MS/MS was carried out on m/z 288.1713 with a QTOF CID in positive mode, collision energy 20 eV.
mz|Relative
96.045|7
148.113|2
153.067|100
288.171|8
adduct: [M+H]+
neutral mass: 287.1634
candidate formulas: C16H21N3O2 (+2.3 ppm), C10H23F2N3O4 (-5.7 ppm), C11H21F4N3O (+6.8 ppm), C13H25N3O2S (-9.5 ppm); 14 CHNOPSFCl formulas within 10 ppm
formula: C16H21N3O2
groups: aniline nitrogen; benzene ring; pyrimidine
smiles: Cc1ccc(N(C)Cc2cn(C)c(=O)n(C)c2=O)c(C)c1
